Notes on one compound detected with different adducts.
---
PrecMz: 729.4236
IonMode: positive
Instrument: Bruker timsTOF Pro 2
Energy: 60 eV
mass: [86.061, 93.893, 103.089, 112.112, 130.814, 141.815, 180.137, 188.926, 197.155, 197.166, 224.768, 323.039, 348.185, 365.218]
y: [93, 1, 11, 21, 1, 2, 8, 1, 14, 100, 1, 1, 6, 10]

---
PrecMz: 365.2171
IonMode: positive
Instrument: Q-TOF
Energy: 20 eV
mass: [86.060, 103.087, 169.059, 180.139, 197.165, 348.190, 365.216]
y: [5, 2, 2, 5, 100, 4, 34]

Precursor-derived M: 364.2082 from 729.4236 as [2M+H]+, 364.2098 from 365.2171 as [M+H]+.
From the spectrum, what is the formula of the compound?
C16H27F3N4O2
Assign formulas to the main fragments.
from the [M+H]+ precursor, 348.190 C16H25F3N3O2+; 197.165 C11H21N2O+; 180.139 C11H18NO+; 86.060 C4H8NO+
Any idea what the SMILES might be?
CC(=O)N1CCN(C(=O)NC(CCN)C(F)(F)F)CC12CCCCC2
